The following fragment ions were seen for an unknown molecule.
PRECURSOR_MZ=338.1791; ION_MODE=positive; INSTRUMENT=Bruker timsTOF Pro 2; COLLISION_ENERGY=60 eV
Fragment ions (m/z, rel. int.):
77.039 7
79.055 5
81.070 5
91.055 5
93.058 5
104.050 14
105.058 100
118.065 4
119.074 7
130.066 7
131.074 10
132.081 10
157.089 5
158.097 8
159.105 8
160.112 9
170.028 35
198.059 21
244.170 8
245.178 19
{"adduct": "[M+H]+", "formula": "C18H27NO3S", "smiles": "c1cc(N2CCC(C3CCOCC3)CC2)ccc1S(=O)(=O)CC", "name": "1-[4-(ethanesulfonyl)phenyl]-4-(oxan-4-yl)piperidine"}
